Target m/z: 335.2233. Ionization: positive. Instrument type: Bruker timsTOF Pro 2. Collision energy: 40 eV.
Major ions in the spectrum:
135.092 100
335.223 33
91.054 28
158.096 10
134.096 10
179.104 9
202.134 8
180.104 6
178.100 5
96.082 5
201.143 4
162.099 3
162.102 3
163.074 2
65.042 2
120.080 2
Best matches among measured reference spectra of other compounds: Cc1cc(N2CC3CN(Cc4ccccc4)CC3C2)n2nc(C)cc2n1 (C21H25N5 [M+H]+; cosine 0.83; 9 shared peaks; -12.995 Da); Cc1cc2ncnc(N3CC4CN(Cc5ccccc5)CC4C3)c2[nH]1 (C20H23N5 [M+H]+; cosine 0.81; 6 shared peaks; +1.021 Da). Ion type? [M+H]+. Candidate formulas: C21H26N4 (+0.8 ppm), C11H24F2N10 (+2.0 ppm), C14H31N4O3P (+7.9 ppm); 21 CHNOPSFCl formulas within 10 ppm. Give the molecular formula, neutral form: C21H26N4. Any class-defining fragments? 91.054 = benzyl/tropylium. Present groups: tertiary amine; benzene ring; pyrrolidine; pyrimidine. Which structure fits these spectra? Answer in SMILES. c1ccc(CN2CC3CN(c4ncnc5c4CCCC5)CC3C2)cc1. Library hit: 4-[(3aR,6aS)-5-benzyl-octahydropyrrolo[3,4-c]pyrrol-2-yl]-5,6,7,8-tetrahydroquinazoline.
